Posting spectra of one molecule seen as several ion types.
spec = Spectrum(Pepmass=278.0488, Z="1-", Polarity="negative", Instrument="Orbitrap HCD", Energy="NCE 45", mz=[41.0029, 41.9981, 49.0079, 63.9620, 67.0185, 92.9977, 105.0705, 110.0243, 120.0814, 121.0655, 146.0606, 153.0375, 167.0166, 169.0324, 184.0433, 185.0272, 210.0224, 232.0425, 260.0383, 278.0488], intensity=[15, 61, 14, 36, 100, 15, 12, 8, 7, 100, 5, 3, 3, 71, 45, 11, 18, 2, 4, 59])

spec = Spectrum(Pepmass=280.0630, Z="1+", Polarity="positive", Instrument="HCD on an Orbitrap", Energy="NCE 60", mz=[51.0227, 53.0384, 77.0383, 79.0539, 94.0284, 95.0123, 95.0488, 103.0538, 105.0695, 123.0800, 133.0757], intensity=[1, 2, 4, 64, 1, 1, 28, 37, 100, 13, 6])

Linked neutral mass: 279.0561 from 278.0488 as [M-H]-, 279.0557 from 280.0630 as [M+H]+
Question: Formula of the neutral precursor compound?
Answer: C13H13NO4S
Question: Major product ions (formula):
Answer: from the [M+H]+ precursor, 105.0695 C8H9+; 103.0538 C8H7+; 77.0383 C6H5+
Question: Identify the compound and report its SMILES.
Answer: Cc1ccc(S(=O)(=O)NC(=O)c2ccco2)cc1C
